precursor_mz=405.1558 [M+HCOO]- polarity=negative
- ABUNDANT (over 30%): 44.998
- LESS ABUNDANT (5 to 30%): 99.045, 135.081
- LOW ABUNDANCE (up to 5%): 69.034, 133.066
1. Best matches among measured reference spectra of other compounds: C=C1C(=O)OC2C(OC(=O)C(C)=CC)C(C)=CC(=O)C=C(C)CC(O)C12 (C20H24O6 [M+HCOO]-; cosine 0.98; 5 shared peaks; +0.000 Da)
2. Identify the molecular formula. C20H24O6
3. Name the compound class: Prenol lipids / Terpene lactones
4. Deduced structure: C(C)=C(C)C(=O)OC1C(C)=CC(=O)C=C(C)CC2OC(=O)C(=C)C2C1O
5. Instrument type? Orbitrap ID-X
6. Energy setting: 60% (normalized)
